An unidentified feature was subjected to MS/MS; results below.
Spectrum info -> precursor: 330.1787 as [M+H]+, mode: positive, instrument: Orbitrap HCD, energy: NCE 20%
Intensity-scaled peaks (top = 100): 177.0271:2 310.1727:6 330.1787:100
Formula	C16H22F3N3O
Smiles	Cn1ncc(C(=O)N2CC3(C)CC2CC(C)(C)C3)c1C(F)(F)F
